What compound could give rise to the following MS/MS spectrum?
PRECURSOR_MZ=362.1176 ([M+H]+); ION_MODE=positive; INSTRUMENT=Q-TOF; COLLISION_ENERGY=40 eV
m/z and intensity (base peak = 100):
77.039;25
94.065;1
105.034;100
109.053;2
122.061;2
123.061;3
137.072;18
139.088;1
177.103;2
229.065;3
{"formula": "C17H19N3O4S", "smiles": "N(Cc1ccnc(OC)c1)S(=O)(=O)C1CN(C(=O)c2ccccc2)C1", "name": "1-benzoyl-N-[(2-methoxypyridin-4-yl)methyl]azetidine-3-sulfonamide"}
